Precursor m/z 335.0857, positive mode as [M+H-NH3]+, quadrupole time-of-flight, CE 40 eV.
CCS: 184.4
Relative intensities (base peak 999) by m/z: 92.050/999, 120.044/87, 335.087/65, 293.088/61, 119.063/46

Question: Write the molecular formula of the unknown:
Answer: C19H17N3O2S
Question: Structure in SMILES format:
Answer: Cc1cccc(C(=O)Nc2sc(C)c(-c3ccccc3)c2C(N)=O)n1
